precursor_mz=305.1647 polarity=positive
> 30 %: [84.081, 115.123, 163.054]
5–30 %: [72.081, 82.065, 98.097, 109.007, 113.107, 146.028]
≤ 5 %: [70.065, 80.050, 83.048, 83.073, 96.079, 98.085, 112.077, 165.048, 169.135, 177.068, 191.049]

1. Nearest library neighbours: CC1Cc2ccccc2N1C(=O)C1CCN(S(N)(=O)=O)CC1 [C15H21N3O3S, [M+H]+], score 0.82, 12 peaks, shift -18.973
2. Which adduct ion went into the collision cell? [M+H]+
3. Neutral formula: C12H24N4O3S
4. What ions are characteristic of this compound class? 84.081 = tetrahydropyridinium (piperidine type)
5. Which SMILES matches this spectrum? CC1CN(C)CCN1C(=O)C1CCN(S(N)(=O)=O)CC1
6. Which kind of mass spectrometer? Bruker timsTOF Pro 2
7. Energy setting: 40 eV
8. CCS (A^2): 160.9
